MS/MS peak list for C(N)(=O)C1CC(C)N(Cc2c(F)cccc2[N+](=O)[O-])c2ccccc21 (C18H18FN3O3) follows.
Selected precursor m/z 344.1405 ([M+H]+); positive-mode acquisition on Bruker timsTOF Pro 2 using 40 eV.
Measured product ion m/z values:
	130.0661: 13
	144.0814: 5
	145.0890: 5 (C10H11N+)
	146.0971: 100
	175.0876: 3
	190.1110: 5
	252.1182: 3 (C17H15FN+)
	299.1203: 5 (C17H16FN2O2+)
Collision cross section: 170.1
